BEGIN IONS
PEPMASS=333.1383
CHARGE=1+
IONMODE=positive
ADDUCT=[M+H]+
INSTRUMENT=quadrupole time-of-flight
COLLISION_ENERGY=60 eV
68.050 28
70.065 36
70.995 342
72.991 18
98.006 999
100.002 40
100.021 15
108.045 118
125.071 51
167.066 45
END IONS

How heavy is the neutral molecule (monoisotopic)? 332.1307
Which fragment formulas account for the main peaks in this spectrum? 125.071 C6H9N2O+; 108.045 C6H6NO+; 98.006 C4H4NS+; 70.065 C4H8N+
So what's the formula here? C16H20N4O2S
Inferred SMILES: CC(=O)NCc1cc(OC2CCN(Cc3cscn3)C2)ccn1
